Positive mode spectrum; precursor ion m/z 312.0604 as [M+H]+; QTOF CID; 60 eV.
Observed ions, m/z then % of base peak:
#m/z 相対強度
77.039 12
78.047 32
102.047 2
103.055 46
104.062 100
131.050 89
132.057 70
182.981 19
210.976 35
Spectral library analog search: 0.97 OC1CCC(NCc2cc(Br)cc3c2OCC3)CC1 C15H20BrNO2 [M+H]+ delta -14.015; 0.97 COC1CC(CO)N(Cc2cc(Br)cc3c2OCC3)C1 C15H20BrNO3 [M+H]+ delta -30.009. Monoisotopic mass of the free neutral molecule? 311.0521. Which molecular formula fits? C14H18BrNO2. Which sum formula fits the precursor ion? C14H19BrNO2+. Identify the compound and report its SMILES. OC1CCCC1NCc1cc(Br)cc2c1OCC2.
